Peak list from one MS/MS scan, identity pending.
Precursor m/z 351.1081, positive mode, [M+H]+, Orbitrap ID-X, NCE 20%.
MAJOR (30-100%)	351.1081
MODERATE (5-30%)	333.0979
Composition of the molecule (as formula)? C18H14N4O4
Anyone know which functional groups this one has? carboxylic acid, aniline nitrogen, benzene ring, pyrimidine
Putative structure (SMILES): c1(Nc2cccc(C(=O)O)c2)nccc(Nc2ccccc2C(=O)O)n1
Which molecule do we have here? Bisanilinopyrimidine, 3q
